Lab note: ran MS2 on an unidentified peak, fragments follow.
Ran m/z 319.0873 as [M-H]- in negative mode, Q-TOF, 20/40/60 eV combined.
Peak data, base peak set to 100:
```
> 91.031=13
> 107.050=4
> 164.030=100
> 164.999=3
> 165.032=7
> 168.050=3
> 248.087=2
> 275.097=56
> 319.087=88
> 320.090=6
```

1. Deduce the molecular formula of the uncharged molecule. C14H16N4O3S
2. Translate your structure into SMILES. Cn1cc(-c2nc(C(=O)N3CCCC(C(=O)O)C3)cs2)cn1
